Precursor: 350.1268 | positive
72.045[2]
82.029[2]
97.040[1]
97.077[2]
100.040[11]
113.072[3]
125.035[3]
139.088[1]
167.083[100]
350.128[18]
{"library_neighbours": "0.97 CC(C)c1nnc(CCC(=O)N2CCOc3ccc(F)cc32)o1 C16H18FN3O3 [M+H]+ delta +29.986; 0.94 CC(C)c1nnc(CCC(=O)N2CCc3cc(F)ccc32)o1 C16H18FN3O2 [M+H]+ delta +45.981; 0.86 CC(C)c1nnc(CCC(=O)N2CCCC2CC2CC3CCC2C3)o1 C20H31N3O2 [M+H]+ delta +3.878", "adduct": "[M+H]+", "formula": "C17H20ClN3O3", "groups": "amide, benzene ring, aryl chloride", "smiles": "CC1CN(C(=O)CCc2nnc(C(C)C)o2)c2cccc(Cl)c2O1", "instrument": "Bruker timsTOF Pro 2", "collision_energy": "stepped 20/40/60 eV", "ccs": "186.8"}
